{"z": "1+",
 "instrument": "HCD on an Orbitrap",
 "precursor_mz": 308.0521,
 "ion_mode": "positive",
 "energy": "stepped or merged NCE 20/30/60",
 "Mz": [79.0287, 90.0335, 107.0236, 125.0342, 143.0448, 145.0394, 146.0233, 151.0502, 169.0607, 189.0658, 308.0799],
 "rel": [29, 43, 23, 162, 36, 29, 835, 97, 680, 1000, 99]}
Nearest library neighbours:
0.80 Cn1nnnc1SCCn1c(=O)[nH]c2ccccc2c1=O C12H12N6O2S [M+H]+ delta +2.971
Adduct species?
[M+H]+
What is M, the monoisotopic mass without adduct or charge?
307.0449
Candidate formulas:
C13H13N3O2S2 (-0.3 ppm), C13H10F5NS (-1.9 ppm), C10H14FN3O3S2 (-4.0 ppm); 35 CHNOPSFCl formulas within 5 ppm
Give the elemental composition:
C13H13N3O2S2
Candidate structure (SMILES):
O=c1[nH]c2ccccc2c(=O)n1CCSC1=NCCS1
